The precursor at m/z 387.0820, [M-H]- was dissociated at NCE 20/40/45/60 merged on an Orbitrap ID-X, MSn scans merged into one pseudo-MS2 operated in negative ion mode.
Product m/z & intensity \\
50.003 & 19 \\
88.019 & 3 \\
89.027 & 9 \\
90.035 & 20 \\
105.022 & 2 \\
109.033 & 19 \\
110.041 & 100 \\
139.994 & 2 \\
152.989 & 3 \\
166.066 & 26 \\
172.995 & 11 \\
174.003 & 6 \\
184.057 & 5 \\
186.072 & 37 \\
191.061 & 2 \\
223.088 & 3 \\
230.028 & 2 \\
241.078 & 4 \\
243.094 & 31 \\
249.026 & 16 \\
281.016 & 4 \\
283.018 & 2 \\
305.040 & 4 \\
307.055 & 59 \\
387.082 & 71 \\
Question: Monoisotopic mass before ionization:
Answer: 388.0893
Question: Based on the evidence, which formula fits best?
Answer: C19H17FN2O4S
Question: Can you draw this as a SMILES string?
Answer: CN(Cc1ccco1)C(=O)c1cccc(S(=O)(=O)Nc2ccccc2F)c1
